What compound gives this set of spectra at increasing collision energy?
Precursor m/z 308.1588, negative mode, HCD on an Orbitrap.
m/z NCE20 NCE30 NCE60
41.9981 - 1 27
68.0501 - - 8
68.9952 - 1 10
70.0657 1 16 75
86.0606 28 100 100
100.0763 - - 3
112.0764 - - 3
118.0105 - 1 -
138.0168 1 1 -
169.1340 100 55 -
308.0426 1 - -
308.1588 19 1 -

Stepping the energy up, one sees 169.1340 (C9H17N2O-) lose its lead to 86.0606 (C4H8NO-).
Q: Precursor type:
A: [M-H]-
Q: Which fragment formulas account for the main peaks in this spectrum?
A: 169.1340 C9H17N2O-; 86.0606 C4H8NO-; 70.0657 C4H8N-; 41.9981 CNO-
Q: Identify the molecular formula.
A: C13H22F3N3O2
Q: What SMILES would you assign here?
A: CC(C)C(=O)N1CCCN(C(=O)NC(C)C(F)(F)F)CC1
